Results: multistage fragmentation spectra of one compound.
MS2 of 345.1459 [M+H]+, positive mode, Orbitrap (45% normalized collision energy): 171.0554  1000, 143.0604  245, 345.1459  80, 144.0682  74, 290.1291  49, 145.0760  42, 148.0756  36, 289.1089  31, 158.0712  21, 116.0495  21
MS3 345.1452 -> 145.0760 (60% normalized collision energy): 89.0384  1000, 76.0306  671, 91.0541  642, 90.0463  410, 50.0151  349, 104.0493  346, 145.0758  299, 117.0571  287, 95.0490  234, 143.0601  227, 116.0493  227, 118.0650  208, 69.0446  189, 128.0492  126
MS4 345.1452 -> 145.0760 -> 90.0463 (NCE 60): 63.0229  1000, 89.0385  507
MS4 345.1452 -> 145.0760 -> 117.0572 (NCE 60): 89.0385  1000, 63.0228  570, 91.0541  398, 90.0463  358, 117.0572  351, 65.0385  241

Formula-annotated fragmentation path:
C19H17N6O+ -(C10H8N4O)-> C9H9N2+ -(CH2N)-> C8H7N+
formula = C19H16N6O
smiles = Cc1nc(-c2cccc(NC(=O)c3ccc(-n4ccnc4)cc3)c2)n[nH]1
